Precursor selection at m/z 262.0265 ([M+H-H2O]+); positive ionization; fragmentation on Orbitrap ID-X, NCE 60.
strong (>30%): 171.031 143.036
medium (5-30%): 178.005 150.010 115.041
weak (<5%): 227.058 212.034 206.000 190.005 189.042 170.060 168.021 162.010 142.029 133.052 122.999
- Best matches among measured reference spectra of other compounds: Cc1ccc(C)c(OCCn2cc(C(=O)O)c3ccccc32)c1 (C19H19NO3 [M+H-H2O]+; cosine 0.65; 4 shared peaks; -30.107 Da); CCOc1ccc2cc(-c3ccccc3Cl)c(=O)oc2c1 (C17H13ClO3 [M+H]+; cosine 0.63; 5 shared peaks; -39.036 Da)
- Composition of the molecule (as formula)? C13H10ClNO4
- Assigned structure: O=C(O)c1c[nH]cc1-c1cc(Cl)c2c(c1)OCCO2
- Compound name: 4-(8-chloro-2,3-dihydro-1,4-benzodioxin-6-yl)-1H-pyrrole-3-carboxylic acid
